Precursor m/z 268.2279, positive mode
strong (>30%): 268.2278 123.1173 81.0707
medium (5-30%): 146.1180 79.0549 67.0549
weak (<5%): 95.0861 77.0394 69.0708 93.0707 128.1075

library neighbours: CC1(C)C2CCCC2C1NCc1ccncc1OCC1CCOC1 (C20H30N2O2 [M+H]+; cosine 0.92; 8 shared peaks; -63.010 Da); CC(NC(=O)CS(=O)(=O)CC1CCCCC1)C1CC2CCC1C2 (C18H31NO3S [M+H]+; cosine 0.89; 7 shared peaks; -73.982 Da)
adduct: [M+H]+
formula: C16H29NO2
smiles: C1COCC1C(CO)CNC1C2CCCC2C1(C)C
name: rac-3-{[(1R,5S)-7,7-dimethylbicyclo[3.2.0]heptan-6-yl]amino}-2-(oxolan-3-yl)propan-1-ol
instrument: Bruker timsTOF Pro 2
collision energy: stepped 20/40/60 eV
ccs: 164.1
